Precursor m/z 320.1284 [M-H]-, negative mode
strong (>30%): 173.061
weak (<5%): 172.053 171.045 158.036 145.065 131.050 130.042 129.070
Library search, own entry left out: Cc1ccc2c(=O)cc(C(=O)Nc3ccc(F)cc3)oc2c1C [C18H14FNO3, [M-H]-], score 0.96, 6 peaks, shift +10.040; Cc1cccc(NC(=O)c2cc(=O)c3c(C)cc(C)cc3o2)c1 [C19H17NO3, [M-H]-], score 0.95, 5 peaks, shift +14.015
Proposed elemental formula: C20H19NO3
Which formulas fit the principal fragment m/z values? 173.061 C11H9O2-; 172.053 C11H8O2-; 129.070 C10H9-
Detected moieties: amide; benzene ring
Inferred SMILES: Cc1cccc(C)c1NC(=O)c1cc(=O)c2ccc(C)c(C)c2o1
Instrument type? Bruker timsTOF Pro 2
Energy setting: 40 eV
CCS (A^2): 242.4
